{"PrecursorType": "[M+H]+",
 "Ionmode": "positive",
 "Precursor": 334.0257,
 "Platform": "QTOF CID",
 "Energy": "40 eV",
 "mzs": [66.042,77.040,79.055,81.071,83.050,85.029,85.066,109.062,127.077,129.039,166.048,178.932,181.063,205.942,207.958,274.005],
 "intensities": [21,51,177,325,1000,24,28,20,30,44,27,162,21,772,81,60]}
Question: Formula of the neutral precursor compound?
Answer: C13H14BrF2NO2
Question: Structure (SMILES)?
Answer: O=C(CCC1CCOC1)Nc1cc(Br)c(F)cc1F
